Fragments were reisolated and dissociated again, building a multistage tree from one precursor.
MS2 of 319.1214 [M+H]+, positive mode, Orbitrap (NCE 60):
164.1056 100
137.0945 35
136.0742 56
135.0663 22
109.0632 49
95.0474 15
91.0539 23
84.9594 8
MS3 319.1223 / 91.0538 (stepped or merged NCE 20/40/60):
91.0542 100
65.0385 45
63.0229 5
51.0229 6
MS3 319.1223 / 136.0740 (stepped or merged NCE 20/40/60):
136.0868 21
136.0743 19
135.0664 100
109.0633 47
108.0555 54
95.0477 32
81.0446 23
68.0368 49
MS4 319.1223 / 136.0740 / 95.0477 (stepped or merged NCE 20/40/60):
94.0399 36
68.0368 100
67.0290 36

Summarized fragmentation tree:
C15H19N4O2S+, minus C8H12N4O2S gives C7H7+
C15H19N4O2S+, minus C9H11O2S gives C6H8N4+, minus C2H3N gives C4H5N3+
{"formula": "C15H18N4O2S", "smiles": "O=S(=O)(Cc1ccccc1)Nc1cnc(N2CCCC2)nc1"}
